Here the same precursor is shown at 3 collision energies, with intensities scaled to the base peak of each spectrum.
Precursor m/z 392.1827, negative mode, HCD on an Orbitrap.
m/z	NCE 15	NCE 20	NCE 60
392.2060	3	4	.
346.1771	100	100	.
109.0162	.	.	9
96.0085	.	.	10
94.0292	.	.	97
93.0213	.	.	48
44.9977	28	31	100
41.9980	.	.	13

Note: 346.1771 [C18H24N3O4-] is the top peak at low CE, replaced by 44.9977 [CHO2-] once the energy is high.
Q: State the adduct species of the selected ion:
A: [M+HCOO]-
Q: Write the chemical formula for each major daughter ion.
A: 346.1771 C18H24N3O4-, 94.0292 C5H4NO-, 93.0213 C5H3NO-, 44.9977 CHO2-, 41.9980 CNO-
Q: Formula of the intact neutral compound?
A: C18H25N3O4
Q: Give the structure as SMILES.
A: C1CN(C(=O)OCC)CCC1NC(=O)c1ccnc(OCC2CC2)c1
